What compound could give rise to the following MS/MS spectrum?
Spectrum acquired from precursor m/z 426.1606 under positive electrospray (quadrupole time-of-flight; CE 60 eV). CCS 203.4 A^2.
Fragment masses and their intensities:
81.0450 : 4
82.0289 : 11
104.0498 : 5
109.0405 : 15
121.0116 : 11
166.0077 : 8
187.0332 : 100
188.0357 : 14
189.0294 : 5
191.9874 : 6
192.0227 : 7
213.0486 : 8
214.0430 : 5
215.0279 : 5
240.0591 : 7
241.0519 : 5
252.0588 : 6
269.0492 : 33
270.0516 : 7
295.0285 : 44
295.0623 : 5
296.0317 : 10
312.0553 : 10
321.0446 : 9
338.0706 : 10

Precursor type [M+H]+; M(neutral) = 426.1606 - 1.0073 = 425.1533 Da.
My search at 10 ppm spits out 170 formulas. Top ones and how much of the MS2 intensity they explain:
C26H20FN3O2 -1.5 ppm, 81%
C21H20F5N3O +1.6 ppm, 79%
C21H23N5O3S +2.7 ppm, 92%
Since C21H23N5O3S explains more fragment intensity than any rival, it was chosen (+2.7 ppm, RDBE 13).
Reading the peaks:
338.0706 C16H12N5O2S+, loss of C5H12O
321.0446 C16H9N4O2S+, loss of C5H15NO
312.0553 C14H10N5O2S+, loss of C7H14O
295.0285 C14H7N4O2S+, loss of C7H17NO
Cleavage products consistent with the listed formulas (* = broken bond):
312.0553 *n1c(-c2csc(-c3ccccc3)n2)nc2c1c(=O)[nH]c(=O)n2*
Pretty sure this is 3-butyl-7-(2-methoxyethyl)-8-(2-phenyl-1,3-thiazol-4-yl)-2,3,6,7-tetrahydro-1H-purine-2,6-dione, C21H23N5O3S, SMILES CCCCn1c(=O)[nH]c(=O)c2c1nc(-c1csc(-c3ccccc3)n1)n2CCOC.
